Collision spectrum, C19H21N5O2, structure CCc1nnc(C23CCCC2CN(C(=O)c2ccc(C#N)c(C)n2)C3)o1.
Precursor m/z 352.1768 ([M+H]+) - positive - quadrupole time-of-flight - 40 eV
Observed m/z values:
| Ion m/z | I(rel) | ion |
| ---: | ---: | ---: |
| 117.0454 | 100 | C7H5N2+ |
| 145.0401 | 15 | C8H5N2O+ |
| 352.1782 | 13 | C19H22N5O2+ |
| 179.1184 | 12 | C10H15N2O+ |
| 296.1511 | 6 | C16H18N5O+ |
| 90.0341 | 5 | C6H4N+ |
| 135.0557 | 5 | C7H7N2O+ |
| 108.0810 | 5 | C7H10N+ |
| 206.1291 | 5 | C11H16N3O+ |
| 267.1253 | 4 | C15H15N4O+ |
| 174.0667 | 4 | C9H8N3O+ |
| 135.0924 | 2 | C8H11N2+ |
